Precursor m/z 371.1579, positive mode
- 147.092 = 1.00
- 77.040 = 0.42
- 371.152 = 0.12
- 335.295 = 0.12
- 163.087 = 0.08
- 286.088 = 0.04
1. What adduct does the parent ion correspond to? [M+H]+
2. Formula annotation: C18H21F3N2O3
3. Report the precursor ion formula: C18H22F3N2O3+
4. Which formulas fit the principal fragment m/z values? 163.087 C9H11N2O+, 147.092 C9H11N2+, 77.040 C3H6FO+
5. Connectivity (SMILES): CCOC1(c2nc(-c3ccc(COCC(F)(F)F)cc3)no2)CCCC1
6. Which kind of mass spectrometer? Bruker timsTOF Pro 2
7. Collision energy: 20/40/60 eV combined
8. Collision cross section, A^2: 204.5
